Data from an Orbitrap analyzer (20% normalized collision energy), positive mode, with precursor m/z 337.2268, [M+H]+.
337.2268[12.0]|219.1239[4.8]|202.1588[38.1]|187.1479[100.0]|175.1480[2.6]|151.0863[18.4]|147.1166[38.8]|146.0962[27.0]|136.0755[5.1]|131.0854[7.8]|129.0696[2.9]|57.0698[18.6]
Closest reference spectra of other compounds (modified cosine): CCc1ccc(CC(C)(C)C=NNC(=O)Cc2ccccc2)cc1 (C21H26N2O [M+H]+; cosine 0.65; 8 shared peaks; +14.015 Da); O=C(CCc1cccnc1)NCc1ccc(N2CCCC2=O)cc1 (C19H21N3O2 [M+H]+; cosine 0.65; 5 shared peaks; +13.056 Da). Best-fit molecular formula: C22H28N2O. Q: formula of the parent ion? C22H29N2O+. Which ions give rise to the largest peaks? 202.1588 C14H20N+; 187.1479 C14H19+; 147.1166 C11H15+; 146.0962 C10H12N+; 57.0698 C4H9+. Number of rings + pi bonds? 10. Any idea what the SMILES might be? CC(C=NNC(=O)Cc1ccccc1)Cc1ccc(C(C)(C)C)cc1. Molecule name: N'-[3-(4-tert-butylphenyl)-2-methylpropylidene]-2-phenylacetohydrazide.
